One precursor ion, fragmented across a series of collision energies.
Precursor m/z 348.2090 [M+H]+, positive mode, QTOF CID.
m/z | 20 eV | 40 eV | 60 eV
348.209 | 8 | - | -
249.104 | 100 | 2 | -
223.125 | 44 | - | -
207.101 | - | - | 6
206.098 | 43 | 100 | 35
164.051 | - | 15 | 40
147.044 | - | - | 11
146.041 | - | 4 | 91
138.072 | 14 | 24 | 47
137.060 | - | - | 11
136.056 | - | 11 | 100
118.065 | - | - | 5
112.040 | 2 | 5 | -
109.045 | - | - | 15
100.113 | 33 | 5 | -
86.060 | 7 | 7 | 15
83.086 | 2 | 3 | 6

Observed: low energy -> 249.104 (C13H14FN2O2+) base peak; high energy -> 136.056 (C8H7FN+) base peak.
Key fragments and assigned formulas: 249.104 C13H14FN2O2+, 223.125 C12H16FN2O+, 206.098 C12H13FNO+, 164.051 C9H7FNO+, 146.041 C9H5FN+, 138.072 C8H9FN+, 136.056 C8H7FN+, 109.045 C7H6F+. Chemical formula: C19H26FN3O2. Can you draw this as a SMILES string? O=C(NCCCC(=O)N1CCc2cc(F)ccc21)NC1CCCCC1.
